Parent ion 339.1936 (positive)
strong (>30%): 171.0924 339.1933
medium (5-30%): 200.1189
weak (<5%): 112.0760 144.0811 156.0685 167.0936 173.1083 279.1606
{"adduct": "[M+H]+", "neutral_mass": "338.1855", "formula": "C18H22N6O", "precursor_ion": "C18H23N6O+", "fragments": "200.1189 C12H14N3+; 171.0924 C11H11N2+", "rdbe": "11", "groups": "methoxy, tertiary amine, benzene ring, pyrrolidine, pyrazole", "smiles": "COC1CN(Cc2ccnn2-c2ccccc2C)CC1c1c[nH]nn1", "instrument": "Bruker timsTOF Pro 2", "collision_energy": "20 eV", "ccs": "177.1"}
